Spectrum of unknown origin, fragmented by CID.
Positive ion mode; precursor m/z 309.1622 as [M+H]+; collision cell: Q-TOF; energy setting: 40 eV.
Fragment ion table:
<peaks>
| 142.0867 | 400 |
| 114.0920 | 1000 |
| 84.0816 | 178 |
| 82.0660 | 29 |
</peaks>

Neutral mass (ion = [M+H]+): 309.1622 - 1.0073 = 308.1549 Da.
The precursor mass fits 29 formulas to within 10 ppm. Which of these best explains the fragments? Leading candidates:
C13H22F2N2O4 +0.5 ppm, 100%
C16H21FN2O3 +4.2 ppm, 100%
C19H20N2O2 +7.9 ppm, 100%
Fragment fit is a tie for C16H21FN2O3 and C19H20N2O2. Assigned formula C16H21FN2O3 (+4.2 ppm, RDBE 7).
Consistent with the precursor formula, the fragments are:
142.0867 C7H12NO2+, loss of C9H10FNO
114.0920 C6H12NO+, loss of C10H10FNO2
84.0816 C5H10N+, loss of C11H12FNO3
Formula C16H21FN2O3 - structure O(C)C(=O)C1CCCN1CCC(=O)Nc1ccc(C)c(F)c1.
